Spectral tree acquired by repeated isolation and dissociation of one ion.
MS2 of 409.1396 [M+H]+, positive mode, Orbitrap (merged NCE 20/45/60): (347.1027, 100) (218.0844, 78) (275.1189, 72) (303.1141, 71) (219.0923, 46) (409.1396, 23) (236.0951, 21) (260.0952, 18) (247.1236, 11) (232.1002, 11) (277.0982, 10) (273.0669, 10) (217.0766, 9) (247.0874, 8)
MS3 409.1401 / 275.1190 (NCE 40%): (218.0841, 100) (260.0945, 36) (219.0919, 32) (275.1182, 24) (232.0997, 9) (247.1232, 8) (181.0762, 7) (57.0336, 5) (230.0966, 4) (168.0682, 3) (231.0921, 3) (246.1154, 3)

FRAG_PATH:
C22H21N2O6+, minus C4H6O5 gives C18H15N2O+
{"formula": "C22H20N2O6", "smiles": "CCC1(O)C(=O)OCc2c1cc1n(c2=O)C(OCCO)c2cc3ccccc3nc2-1"}
